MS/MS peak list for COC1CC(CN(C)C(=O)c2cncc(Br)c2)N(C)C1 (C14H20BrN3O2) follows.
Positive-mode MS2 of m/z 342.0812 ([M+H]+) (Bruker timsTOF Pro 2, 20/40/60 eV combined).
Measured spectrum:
strong (>30%): 128.108 342.081
medium (5-30%): 94.066 96.082 155.945 183.940 310.056
weak (<5%): 80.051 81.058 82.066
